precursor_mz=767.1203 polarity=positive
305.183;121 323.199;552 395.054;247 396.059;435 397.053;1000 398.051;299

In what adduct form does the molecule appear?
[2M+Na]+
Elemental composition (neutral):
C16H18Cl2N2O4
Top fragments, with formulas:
395.054 C16H18Cl2N2NaO4+
Instrument:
Bruker timsTOF Pro 2
Energy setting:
stepped 20/40/60 eV
Collision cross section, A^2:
240.6
